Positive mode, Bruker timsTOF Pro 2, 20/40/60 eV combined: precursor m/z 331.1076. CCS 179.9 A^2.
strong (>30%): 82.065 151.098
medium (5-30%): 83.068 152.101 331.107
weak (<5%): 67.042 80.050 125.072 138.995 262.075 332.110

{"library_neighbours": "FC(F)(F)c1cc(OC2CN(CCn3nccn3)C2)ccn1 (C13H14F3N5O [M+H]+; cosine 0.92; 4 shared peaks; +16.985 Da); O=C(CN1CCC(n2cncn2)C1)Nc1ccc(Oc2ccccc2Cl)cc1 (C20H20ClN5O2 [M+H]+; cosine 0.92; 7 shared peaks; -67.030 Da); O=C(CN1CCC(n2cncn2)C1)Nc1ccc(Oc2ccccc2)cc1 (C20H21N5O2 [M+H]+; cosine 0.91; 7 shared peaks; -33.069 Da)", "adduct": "[M+H]+", "formula": "C15H15ClN6O", "groups": "tertiary amine, benzene ring, pyrrolidine, aryl chloride", "smiles": "Clc1ccccc1-c1nnc(CN2CCC(n3cncn3)C2)o1"}
